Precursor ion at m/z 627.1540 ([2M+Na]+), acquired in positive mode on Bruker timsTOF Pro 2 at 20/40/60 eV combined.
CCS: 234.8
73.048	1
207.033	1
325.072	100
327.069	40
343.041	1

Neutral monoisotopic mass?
302.0822
What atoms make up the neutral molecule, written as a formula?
C16H15ClN2O2
